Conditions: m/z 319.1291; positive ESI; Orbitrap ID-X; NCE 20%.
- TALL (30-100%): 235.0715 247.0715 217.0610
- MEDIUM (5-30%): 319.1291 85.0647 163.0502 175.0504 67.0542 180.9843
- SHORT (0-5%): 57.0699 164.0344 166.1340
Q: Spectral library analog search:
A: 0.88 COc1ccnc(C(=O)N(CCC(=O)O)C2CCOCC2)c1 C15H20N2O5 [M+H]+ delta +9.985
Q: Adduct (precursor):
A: [M+H]+
Q: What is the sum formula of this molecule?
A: C16H18N2O5
Q: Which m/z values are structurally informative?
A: 57.0699 = butyl cation
Q: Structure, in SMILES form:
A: c1cc2c(C(=O)N(CCC(=O)O)C3CCOCC3)nccc2o1
